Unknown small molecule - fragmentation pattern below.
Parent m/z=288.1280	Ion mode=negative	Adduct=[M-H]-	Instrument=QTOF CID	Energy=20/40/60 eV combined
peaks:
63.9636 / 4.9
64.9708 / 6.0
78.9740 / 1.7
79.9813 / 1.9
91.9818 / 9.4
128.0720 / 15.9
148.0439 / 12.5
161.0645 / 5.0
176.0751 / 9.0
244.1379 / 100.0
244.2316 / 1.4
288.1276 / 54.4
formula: C13H23NO4S
smiles: CC1CN(S(=O)(=O)CC2CCCCC2)CC1C(=O)O
